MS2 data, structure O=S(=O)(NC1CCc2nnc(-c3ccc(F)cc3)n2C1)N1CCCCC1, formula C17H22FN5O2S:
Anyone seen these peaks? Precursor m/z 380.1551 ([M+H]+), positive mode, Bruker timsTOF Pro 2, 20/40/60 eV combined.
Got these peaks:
s (over 30%) | 295.066 [C12H12FN4O2S+] 380.155 [C17H23FN5O2S+]
m (5 to 30%) | 86.096 [C5H12N+] 122.040 176.063 [C9H7FN3+] 190.078 [C10H9FN3+] 202.078 [C11H9FN3+] 204.094 [C11H11FN3+] 231.105 [C12H12FN4+] 297.064
w (up to 5%) | 137.052 149.051 164.062 [C8H7FN3+] 214.078 [C12H9FN3+] 216.094 [C12H11FN3+] 217.100 [C9H17N2O2S+]
Collision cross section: 185.9
